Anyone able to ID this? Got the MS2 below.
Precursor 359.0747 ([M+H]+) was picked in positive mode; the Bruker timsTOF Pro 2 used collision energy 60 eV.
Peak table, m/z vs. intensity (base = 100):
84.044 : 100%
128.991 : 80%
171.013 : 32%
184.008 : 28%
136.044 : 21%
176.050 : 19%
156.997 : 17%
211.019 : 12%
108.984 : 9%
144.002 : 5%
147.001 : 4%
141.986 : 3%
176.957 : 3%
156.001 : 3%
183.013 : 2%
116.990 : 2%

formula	C14H16ClFN4O2S
groups	sulfonamide; benzene ring; aryl fluoride; aryl chloride
smiles	O=S(=O)(Nc1ncn(C2CCCCC2)n1)c1cc(F)cc(Cl)c1
